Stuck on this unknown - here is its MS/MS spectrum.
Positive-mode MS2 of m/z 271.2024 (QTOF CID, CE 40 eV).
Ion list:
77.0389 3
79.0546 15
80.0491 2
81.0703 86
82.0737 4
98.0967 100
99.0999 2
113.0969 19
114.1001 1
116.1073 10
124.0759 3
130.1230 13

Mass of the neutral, [M+H]+ basis: 271.2024 - 1.0073 = 270.1951 Da
My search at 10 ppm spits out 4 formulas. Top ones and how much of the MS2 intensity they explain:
C14H26N2O3 +2.9 ppm, 88%
C12H23FN6 -6.3 ppm, 80%
C7H23FN8O2 +8.6 ppm, 10%
Highest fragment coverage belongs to C14H26N2O3, which deviates by +2.9 ppm and has RDBE 3.
Annotated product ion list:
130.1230 C7H16NO+, loss of C7H11NO2
116.1073 C6H14NO+, loss of C8H13NO2
113.0969 C7H13O+, loss of C7H14N2O2
98.0967 C6H12N+, loss of C8H15NO3
81.0703 C6H9+, loss of C8H18N2O3
79.0546 C6H7+, loss of C8H20N2O3
77.0389 C6H5+, loss of C8H22N2O3
Fragmentation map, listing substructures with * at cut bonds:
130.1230 *NC1CCCC(OC)C1
116.1073 *NCC1CCC(O)C1
113.0969 *C1CCCC(OC)C1
Output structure COC1CCCC(NC(=O)NCC2CCC(O)C2)C1, formula C14H26N2O3.
